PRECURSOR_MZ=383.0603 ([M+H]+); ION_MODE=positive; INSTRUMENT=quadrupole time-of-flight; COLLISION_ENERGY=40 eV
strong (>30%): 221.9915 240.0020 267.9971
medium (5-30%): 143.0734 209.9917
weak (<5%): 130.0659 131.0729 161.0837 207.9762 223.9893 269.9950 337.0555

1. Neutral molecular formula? C16H19BrN2O4
2. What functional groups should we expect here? carboxylic acid, amide, aniline nitrogen, benzene ring, morpholine, aryl bromide
3. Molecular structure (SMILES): O=C(O)C1CCN(CC(=O)N2CCOCC2)c2ccc(Br)cc21
